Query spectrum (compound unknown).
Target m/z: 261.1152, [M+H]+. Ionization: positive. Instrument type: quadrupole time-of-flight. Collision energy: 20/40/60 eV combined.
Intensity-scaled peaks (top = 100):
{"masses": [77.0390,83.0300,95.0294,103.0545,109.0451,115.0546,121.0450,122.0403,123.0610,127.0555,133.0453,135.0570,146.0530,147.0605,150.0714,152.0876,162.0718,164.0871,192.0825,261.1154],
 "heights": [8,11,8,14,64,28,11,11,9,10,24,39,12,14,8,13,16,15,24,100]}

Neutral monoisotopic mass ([M+H]+): 261.1152 - 1.0073 = 260.1079 Da
Q: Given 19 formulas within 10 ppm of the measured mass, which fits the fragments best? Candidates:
C10H14F2N4O2 -2.1 ppm, 76%
C13H13FN4O +2.2 ppm, 89%
C11H18FN2O2P -4.1 ppm, 69%
C8H19F2N2O3P -8.5 ppm, 57%
Going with C13H13FN4O here - most fragments fit it, +2.2 ppm off, RDBE 9.
So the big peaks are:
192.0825 C11H11FNO+, loss of C2H3N3
162.0718 C10H9FN+, loss of C3H5N3O
133.0453 C9H6F+, loss of C4H8N4O
115.0546 C9H7+, loss of C4H7FN4O
109.0451 C7H6F+, loss of C6H8N4O; fluorobenzyl
Matched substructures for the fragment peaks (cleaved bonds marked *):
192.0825 *CC(=O)NC1(c2cccc(F)c2)CC1
133.0453 *C1(c2cccc(F)c2)CC1
115.0546 *c1cccc(C2(*)CC2)c1
We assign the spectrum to N-[1-(3-fluorophenyl)cyclopropyl]-2-(1H-1,2,3-triazol-1-yl)acetamide, formula C13H13FN4O, SMILES O=C(Cn1ccnn1)NC1(c2cccc(F)c2)CC1.
